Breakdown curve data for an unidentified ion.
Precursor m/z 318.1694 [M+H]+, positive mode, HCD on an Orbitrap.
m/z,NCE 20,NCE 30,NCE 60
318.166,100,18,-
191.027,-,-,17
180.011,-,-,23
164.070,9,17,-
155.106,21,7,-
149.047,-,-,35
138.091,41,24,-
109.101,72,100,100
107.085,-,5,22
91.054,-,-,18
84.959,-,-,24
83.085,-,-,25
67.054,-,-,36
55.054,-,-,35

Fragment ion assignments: 164.070 C9H10NO2+; 155.106 C9H15O2+; 149.047 C8H7NO2+; 138.091 C8H12NO+; 109.101 C8H13+; 107.085 C8H11+; 91.054 C7H7+; 83.085 C6H11+. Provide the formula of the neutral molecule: C18H23NO4. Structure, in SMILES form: c1cc(OC)c(NC(=O)C23CCC(C)(C(=O)O2)C3(C)C)cc1C.
